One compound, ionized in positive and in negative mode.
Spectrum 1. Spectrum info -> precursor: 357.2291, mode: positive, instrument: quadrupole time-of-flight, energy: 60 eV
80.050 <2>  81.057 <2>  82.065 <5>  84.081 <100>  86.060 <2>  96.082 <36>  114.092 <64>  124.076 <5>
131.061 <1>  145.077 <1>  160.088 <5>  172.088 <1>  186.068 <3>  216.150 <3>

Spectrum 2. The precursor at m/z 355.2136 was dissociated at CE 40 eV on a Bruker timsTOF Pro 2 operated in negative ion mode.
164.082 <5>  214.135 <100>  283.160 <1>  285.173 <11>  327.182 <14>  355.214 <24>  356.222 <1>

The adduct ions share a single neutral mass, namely 356.2218 from 357.2291 as [M+H]+, 356.2209 from 355.2136 as [M-H]-.
Formula	C20H28N4O2
Fragments	from the [M+H]+ precursor, 124.076 C7H10NO+; 114.092 C6H12NO+; 96.082 C6H10N+; 84.081 C5H10N+; 82.065 C5H8N+
Smiles	CC1(O)CCN(CC(=O)Nc2cc(C(C)(C)C)nn2-c2ccccc2)C1
